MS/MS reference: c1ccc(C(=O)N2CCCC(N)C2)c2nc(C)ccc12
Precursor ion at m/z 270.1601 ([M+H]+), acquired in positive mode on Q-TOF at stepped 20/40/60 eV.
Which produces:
	170.061	100 <C11H8NO+>
	115.055	51
	270.161	45 <C16H20N3O+>
	142.066	33 <C10H8N+>
	187.087	7 <C11H11N2O+>
	252.150	4 <C16H18N3+>
	84.081	3 <C5H10N+>
